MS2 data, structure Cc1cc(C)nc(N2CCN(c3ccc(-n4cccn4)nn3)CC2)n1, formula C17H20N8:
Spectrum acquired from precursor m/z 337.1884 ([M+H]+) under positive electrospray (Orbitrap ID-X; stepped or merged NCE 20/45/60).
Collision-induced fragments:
337.1875 (I=100); 188.0931 (I=81); 150.1026 (I=51); 176.1184 (I=8); 214.1090 (I=7); 120.0557 (I=6); 125.0709 (I=5); 161.0822 (I=4); 123.0917 (I=3); 107.0604 (I=2).
